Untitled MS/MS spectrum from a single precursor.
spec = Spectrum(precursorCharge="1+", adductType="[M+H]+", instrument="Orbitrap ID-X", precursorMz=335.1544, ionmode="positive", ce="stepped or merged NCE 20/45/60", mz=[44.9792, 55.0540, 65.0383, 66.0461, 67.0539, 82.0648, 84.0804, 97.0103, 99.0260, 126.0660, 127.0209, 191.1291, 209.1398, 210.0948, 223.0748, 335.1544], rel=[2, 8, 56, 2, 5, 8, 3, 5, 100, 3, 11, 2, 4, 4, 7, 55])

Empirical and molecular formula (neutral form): C16H22N4O2S. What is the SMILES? O=C(N1CCC(n2nc(C3CC3)[nH]c2=O)CC1)C12CSC(C1)C2.
